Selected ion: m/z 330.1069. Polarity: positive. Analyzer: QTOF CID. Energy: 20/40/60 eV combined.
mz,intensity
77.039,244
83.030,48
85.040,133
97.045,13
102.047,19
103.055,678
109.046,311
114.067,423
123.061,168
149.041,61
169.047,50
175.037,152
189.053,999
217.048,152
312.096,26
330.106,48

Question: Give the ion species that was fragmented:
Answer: [M+H]+
Question: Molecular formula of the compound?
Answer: C14H14F3N3O3
Question: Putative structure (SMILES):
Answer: Cc1noc(CNC(=O)CCc2ccccc2OC(F)(F)F)n1
